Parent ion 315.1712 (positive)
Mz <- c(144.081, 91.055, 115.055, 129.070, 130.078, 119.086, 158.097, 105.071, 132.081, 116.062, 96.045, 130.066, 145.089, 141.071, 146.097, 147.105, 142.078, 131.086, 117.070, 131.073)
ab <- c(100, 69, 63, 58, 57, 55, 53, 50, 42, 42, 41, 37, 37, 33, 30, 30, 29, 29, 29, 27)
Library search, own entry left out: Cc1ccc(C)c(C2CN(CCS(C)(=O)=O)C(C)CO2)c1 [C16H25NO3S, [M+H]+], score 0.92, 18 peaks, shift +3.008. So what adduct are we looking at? [M+H]+. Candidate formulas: C18H22N2O3 (+2.8 ppm), C10H26N4O5S (+4.9 ppm), C11H19FN8O2 (+7.7 ppm), C15H26N2O3S (-7.9 ppm); 35 CHNOPSFCl formulas within 10 ppm. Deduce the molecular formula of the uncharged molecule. C18H22N2O3. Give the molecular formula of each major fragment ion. 144.081 C10H10N+, 115.055 C9H7+, 91.055 C7H7+. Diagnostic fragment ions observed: 91.055 = benzyl/tropylium. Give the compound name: 1-[2-(2,4-dimethylphenyl)morpholin-4-yl]-2-(5-methyl-1,2-oxazol-3-yl)ethan-1-one. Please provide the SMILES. Cc1ccc(C2CN(C(=O)Cc3cc(C)on3)CCO2)c(C)c1. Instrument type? Bruker timsTOF Pro 2. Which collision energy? 60 eV. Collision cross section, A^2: 177.0.
